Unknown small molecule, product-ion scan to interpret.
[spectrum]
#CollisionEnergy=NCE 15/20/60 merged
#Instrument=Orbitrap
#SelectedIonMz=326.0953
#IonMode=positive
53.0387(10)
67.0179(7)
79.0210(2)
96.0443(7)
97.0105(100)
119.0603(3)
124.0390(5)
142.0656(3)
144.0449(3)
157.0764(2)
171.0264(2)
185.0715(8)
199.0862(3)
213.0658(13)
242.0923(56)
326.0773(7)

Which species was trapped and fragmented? [M+H]+. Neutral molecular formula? C17H15N3O2S. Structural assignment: O=C1CC(c2nc(-c3ccccc3)no2)CN1Cc1cccs1.
